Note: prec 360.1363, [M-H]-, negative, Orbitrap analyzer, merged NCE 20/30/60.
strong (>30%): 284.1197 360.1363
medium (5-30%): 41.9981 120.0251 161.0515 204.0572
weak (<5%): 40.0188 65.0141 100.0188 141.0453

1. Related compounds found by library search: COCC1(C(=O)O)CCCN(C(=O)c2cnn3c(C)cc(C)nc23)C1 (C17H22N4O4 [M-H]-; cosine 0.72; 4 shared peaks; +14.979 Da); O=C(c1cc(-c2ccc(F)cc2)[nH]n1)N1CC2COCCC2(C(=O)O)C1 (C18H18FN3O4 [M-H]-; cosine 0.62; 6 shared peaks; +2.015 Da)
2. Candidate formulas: C11H28N3O6PS (-0.2 ppm), C18H20FN3O4 (-0.6 ppm), C13H21ClFN7O2 (+1.8 ppm), C12H29FN3O2PS2 (+3.6 ppm); 44 CHNOPSFCl formulas within 5 ppm
3. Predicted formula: C18H20FN3O4
4. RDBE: 10
5. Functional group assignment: carboxylic acid, amide, methoxy, benzene ring, piperidine, pyrazole, aryl fluoride
6. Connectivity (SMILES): n1[nH]c(C(=O)N2CCC(COC)(C(=O)O)CC2)cc1-c1ccc(F)cc1
